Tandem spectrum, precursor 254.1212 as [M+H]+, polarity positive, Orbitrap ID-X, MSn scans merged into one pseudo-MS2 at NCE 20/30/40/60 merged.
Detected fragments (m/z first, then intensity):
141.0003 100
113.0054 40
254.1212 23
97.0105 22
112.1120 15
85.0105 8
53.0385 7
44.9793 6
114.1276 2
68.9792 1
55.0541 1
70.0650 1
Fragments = 141.0003 C6H5O2S+; 113.0054 C5H5OS+; 112.1120 C7H14N+; 97.0105 C5H5S+; 85.0105 C4H5S+
Formula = C13H19NO2S
Rdbe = 5
Smiles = CC1CCCC(C)N1Cc1ccc(C(=O)O)s1
